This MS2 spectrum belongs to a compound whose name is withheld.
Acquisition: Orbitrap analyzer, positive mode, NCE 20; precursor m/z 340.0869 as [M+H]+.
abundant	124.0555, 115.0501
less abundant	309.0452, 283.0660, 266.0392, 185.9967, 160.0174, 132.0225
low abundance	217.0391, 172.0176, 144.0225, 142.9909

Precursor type [M+H]+; M(neutral) = 340.0869 - 1.0073 = 339.0796 Da.
Taking C13H14FN5O3S from the 43 candidates at 5 ppm (-1.5 ppm error, RDBE 9).
Observed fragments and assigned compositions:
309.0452 C12H10FN4O3S+, loss of methylamine (CH5N)
283.0660 C11H12FN4O2S+, loss of C2H3NO
266.0392 C11H9FN3O2S+, loss of C2H6N2O
217.0391 C6H9N4O3S+, loss of C7H6FN
185.9967 C5H4N3O3S+, loss of C8H11FN2
160.0174 C4H6N3O2S+, loss of C9H9FN2O
132.0225 C3H6N3OS+, loss of C10H9FN2O2
124.0555 C7H7FN+, loss of C6H8N4O3S
115.0501 C4H7N2O2+, loss of C9H8FN3OS
These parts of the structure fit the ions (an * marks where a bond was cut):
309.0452 *C(=O)NC(=O)CSc1nnc(CNc2ccc(F)cc2)o1
283.0660 *NC(=O)CSc1nnc(CNc2ccc(F)cc2)o1
266.0392 *C(=O)CSc1nnc(CNc2ccc(F)cc2)o1
217.0391 *c1nnc(SCC(=O)NC(=O)NC)o1
Structure: CNC(=O)NC(=O)CSc1nnc(CNc2ccc(F)cc2)o1 (C13H14FN5O3S).
